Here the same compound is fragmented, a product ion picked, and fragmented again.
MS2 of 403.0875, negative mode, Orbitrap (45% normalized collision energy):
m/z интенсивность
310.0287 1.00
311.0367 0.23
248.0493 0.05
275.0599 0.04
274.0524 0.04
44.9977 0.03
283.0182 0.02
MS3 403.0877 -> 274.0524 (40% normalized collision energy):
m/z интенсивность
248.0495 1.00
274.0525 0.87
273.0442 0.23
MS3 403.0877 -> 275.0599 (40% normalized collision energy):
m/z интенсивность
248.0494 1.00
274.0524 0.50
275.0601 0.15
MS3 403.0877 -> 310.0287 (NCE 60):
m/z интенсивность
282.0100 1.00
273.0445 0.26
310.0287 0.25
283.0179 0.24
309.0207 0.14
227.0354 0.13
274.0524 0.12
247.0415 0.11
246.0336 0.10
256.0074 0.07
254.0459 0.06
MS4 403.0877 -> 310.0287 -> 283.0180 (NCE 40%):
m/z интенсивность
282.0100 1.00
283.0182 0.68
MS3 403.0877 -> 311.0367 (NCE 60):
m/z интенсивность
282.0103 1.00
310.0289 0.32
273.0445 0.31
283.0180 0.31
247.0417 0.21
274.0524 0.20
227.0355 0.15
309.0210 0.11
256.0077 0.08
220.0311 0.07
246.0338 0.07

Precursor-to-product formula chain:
C21H13ClFN6- -(C6H8ClN)-> C15H5FN5-
C21H13ClFN6- -(C6H7N)-> C15H6ClFN5- -(CHN)-> C14H5ClFN4-
ADDUCT: [M-H]-
FORMULA: C21H14ClFN6
NAME: Tpl2 Kinase Inhibitor
SMILES: N#Cc1cnc2cnc(NCc3cccnc3)cc2c1Nc1ccc(F)c(Cl)c1
